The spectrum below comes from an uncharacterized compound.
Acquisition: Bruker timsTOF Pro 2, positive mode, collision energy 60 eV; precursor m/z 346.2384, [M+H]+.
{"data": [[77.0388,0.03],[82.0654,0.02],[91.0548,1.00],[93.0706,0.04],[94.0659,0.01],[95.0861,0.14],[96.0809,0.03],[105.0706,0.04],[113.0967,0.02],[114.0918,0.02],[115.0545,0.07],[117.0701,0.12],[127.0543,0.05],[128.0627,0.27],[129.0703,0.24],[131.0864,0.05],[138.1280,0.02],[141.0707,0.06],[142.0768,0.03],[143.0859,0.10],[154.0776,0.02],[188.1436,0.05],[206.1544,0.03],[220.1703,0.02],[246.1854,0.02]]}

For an [M+H]+ ion, the uncharged species has mass 346.2384 - 1.0073 = 345.2311 Da.
Accurate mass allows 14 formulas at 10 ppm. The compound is C21H31NO3 (+2.1 ppm, 7 rings plus double bonds).
Fragment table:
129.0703 C10H9+, loss of C11H23NO3
128.0627 C10H8+, loss of C11H24NO3
117.0701 C9H9+, loss of C12H23NO3
95.0861 C7H11+, loss of C14H21NO3
91.0548 C7H7+, loss of C14H25NO3; benzyl/tropylium
Final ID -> CCC1OCCCC1C(=O)N1CCC(CO)(Cc2ccccc2)CC1 | C21H31NO3
